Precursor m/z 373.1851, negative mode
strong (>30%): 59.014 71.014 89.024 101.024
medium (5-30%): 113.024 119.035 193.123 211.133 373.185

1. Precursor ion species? [M-H]-
2. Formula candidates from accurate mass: C12H26ClF3N8 (+0.7 ppm), C13H31ClN4O6 (-2.2 ppm), C20H27FN4S (-4.5 ppm), C18H30O8 (-4.5 ppm), C15H24F6N4 (+5.0 ppm); 32 CHNOPSFCl formulas within 5 ppm
3. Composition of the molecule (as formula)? C18H30O8
4. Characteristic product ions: 113.024 = hexuronic-acid or hexose ring fragment; 59.014 = acetate or sugar cross-ring ion
5. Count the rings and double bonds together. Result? 4
6. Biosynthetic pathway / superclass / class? Fatty acids; Octadecanoids; Jasmonic acids
7. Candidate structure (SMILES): CCC=CCC1C(CC(=O)O)CCC1OC1OC(CO)C(O)C(O)C1O
8. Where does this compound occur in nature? Perilla frutescens
9. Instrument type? Orbitrap ID-X
10. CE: NCE 30
